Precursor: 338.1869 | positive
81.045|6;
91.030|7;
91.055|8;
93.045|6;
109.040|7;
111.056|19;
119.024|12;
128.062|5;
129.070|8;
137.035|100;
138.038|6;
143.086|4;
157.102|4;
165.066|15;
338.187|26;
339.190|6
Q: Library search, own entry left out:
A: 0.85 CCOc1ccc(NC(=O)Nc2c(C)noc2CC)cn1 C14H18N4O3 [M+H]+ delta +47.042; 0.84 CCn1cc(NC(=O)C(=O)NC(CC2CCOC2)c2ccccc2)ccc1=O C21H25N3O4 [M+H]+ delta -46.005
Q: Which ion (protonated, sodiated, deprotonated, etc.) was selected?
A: [M+H]+
Q: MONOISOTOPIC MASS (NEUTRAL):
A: 337.1790
Q: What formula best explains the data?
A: C20H23N3O2
Q: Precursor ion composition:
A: C20H24N3O2+
Q: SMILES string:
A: CCOc1ncccc1NC(=O)N1CC2(CCC2)C1c1ccccc1
Q: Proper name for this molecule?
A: N-(2-ethoxypyridin-3-yl)-1-phenyl-2-azaspiro[3.3]heptane-2-carboxamide
Q: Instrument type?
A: Bruker timsTOF Pro 2
Q: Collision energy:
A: 20/40/60 eV combined
Q: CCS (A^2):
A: 183.1
